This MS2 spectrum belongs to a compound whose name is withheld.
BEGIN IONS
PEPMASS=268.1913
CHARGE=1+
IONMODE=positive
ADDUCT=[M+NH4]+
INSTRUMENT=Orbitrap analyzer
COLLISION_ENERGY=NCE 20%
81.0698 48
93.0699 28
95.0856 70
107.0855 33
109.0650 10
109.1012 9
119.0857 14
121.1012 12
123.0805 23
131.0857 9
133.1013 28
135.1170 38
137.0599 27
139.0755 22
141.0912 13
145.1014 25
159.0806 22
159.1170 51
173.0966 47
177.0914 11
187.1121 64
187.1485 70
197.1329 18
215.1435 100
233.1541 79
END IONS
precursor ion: C15H26NO3+
fragments: 233.1541 C15H21O2+; 215.1435 C15H19O+; 187.1485 C14H19+; 187.1121 C13H15O+; 95.0856 C7H11+
formula: C15H22O3
groups: lactone, alcohol
smiles: C=CC(C)(O)CCC=C(C)C1CC=C(C)C(=O)O1
